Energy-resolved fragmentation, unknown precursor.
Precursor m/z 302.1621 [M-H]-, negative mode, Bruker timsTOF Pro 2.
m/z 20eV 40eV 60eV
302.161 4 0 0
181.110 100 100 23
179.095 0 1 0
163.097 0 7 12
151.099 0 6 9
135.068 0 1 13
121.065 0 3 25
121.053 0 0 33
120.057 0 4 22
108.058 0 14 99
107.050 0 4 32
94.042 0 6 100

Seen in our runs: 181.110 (C8H13N4O-) tops the low-energy scan, 94.042 (C4H4N3-) tops the high-energy scan.
Major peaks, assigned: 181.110 C8H13N4O-; 135.068 C6H7N4-; 120.057 C6H6N3-; 108.058 C5H6N3-; 107.050 C7H7O-; 94.042 C4H4N3-. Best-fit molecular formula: C15H21N5O2. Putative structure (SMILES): c1cc(C(=O)N(C)CC2OCCC2c2ncn[nH]2)c(CC)[nH]1.
